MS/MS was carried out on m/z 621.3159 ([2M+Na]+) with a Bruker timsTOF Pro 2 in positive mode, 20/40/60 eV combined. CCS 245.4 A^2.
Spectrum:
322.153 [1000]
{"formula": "C17H21N3O2"}
